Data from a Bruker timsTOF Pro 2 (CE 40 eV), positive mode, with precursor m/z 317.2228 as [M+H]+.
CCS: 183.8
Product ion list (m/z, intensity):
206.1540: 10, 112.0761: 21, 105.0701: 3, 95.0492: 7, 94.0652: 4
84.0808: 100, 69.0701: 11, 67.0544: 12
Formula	C19H28N2O2
Groups	amide, primary amine, benzene ring, piperidine
Name	2-[4-(2,6-dimethylphenoxy)piperidine-1-carbonyl]cyclopentan-1-amine
Smiles	Cc1cccc(C)c1OC1CCN(C(=O)C2CCCC2N)CC1
